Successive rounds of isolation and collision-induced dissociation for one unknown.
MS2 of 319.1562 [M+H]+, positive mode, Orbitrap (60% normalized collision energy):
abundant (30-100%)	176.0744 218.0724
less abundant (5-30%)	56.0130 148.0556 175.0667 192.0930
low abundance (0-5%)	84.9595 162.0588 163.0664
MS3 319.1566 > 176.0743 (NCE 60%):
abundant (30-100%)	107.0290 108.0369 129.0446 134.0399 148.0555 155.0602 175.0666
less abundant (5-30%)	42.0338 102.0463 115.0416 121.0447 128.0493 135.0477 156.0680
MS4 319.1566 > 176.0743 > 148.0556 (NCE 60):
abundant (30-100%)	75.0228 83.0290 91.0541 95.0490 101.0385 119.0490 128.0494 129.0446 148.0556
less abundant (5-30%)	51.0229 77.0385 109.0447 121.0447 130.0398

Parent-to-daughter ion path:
C16H20FN4O2+ -(C6H11N2O2)-> C10H9FN2+ -(CH2N)-> C9H7FN+
State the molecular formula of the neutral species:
C16H19FN4O2
Proposed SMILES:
CC1(NC(=O)NCc2ccc(-n3ccnc3)c(F)c2)CCOC1
